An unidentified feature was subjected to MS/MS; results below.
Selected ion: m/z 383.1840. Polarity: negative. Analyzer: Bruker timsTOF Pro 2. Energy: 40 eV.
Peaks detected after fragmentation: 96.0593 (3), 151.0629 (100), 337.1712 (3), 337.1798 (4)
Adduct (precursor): [M+HCOO]-
Chemical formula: C18H22N6O
Elucidated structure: C1c2cc3ccccc3n2CCCN1C(=O)NCc1n[nH]c(CC)n1
